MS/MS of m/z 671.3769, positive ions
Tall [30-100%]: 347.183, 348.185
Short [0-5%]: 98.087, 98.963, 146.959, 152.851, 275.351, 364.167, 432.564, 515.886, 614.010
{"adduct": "[2M+Na]+", "formula": "C19H24N4O", "precursor_ion": "C38H48N8NaO2+", "fragments": "347.183 C19H24N4NaO+", "rdbe": "10", "smiles": "Cn1cc(NC(=O)N2CCCc3ccccc3CC2)c(C2CC2)n1", "instrument": "Bruker timsTOF Pro 2", "collision_energy": "60 eV", "ccs": "243.9"}
